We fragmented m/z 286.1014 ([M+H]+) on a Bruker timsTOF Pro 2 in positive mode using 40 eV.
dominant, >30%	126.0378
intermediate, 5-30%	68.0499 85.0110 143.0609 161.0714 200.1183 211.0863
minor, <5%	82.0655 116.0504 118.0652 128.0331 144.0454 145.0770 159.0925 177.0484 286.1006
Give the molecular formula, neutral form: C15H15N3OS. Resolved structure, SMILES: c1(C)nc(C)sc1Cn1cnc2ccc(C)cc2c1=O. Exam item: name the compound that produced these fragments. 3-[(2,4-dimethyl-1,3-thiazol-5-yl)methyl]-6-methyl-3,4-dihydroquinazolin-4-one.
